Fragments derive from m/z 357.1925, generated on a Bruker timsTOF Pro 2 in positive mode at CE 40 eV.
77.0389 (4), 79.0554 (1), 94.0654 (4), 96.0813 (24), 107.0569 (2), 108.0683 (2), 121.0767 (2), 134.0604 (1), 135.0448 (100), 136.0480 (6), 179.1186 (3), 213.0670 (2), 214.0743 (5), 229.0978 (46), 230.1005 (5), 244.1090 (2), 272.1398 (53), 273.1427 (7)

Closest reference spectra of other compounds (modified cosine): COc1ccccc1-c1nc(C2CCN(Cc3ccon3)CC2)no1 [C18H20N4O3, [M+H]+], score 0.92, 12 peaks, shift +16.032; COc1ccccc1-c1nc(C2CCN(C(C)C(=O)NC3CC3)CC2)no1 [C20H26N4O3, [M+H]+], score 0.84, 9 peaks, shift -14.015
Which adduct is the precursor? [M+H]+
Possible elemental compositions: C19H24N4O3 (+1.1 ppm), C17H26F2N4S (+1.7 ppm), C16H28ClF3N2O (+2.8 ppm); 52 CHNOPSFCl formulas within 10 ppm
Give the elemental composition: C19H24N4O3
Precursor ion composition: C19H25N4O3+
Enter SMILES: C=CCNC(=O)CN1CCC(c2noc(-c3ccccc3OC)n2)CC1
